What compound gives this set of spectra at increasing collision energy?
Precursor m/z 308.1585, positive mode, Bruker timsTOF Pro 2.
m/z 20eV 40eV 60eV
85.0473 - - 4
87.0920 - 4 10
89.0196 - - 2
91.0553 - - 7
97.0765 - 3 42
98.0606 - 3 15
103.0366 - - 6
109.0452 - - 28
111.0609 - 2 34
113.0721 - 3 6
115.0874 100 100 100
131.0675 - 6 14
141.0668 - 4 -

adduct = [M+H]+
fragments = 131.0675 C7H9F2+; 115.0874 C5H11N2O+; 111.0609 C7H8F+; 109.0452 C7H6F+; 98.0606 C5H8NO+; 97.0765 C5H9N2+; 87.0920 C4H11N2+
formula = C13H20F3N3O2
smiles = C(=O)(NC1CCCC(C(F)(F)F)C1)NC1CCN(C)C1=O
